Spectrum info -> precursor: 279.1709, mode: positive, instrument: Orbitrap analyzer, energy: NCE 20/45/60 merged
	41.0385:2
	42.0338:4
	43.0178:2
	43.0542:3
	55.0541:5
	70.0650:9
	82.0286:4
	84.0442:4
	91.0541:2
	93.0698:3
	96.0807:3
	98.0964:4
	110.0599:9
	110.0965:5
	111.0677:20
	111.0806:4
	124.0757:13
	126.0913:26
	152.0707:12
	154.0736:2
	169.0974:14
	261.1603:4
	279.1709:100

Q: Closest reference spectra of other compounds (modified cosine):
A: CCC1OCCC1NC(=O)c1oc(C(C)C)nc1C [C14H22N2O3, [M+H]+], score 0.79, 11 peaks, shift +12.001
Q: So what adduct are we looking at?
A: [M+H]+
Q: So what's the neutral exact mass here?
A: 278.1630
Q: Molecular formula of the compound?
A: C15H22N2O3
Q: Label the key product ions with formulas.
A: 169.0974 C8H13N2O2+, 152.0707 C8H10NO2+, 126.0913 C7H12NO+, 124.0757 C7H10NO+, 111.0677 C6H9NO+
Q: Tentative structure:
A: Cc1nc(C(C)C)oc1C(=O)NC1CCOC1C1CC1
